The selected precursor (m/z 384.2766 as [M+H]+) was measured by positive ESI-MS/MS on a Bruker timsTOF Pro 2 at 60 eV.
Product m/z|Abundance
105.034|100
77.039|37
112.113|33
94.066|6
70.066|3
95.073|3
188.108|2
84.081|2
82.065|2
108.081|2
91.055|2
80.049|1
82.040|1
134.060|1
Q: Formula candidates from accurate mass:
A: C22H33N5O (+2.1 ppm), C19H39F2NO2S (+6.2 ppm), C22H38FNOS (+9.2 ppm); 20 CHNOPSFCl formulas within 10 ppm
Q: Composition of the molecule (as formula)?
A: C22H33N5O
Q: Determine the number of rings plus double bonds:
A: 9
Q: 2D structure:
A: CCCN(Cc1cn(C(C)(C)C)nn1)C1CCN(C(=O)c2ccccc2)CC1
Q: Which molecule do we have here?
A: 1-benzoyl-N-[(1-tert-butyl-1H-1,2,3-triazol-4-yl)methyl]-N-propylpiperidin-4-amine
